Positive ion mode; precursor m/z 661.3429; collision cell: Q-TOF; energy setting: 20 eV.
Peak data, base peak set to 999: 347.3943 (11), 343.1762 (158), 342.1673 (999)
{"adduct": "[2M+Na]+", "formula": "C18H25NO4"}
